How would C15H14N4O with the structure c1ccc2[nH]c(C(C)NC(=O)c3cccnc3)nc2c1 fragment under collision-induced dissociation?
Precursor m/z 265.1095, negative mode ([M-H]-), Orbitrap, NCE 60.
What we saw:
#m/z	Abund [%]
41.998	100
117.045	12
121.040	11
143.061	86
